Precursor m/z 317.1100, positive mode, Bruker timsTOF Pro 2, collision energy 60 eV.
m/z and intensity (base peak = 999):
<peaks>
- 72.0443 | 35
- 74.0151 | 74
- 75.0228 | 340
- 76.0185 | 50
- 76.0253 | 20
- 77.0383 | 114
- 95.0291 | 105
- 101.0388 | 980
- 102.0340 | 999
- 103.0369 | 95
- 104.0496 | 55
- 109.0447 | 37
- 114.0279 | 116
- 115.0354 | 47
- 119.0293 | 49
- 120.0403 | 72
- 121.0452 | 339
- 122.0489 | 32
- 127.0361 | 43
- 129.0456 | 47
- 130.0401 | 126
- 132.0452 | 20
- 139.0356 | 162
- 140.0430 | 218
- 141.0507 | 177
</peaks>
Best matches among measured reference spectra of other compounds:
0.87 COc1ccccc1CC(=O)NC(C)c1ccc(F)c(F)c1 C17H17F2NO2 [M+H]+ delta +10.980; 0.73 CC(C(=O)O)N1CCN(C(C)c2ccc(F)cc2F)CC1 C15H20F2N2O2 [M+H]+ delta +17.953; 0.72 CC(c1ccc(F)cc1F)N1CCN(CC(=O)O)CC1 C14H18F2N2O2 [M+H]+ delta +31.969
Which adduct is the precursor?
[M+H]+
Identify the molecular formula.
C17H14F2N2O2
Output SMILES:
N#Cc1ccc(OCC(=O)NCCc2cc(F)cc(F)c2)cc1
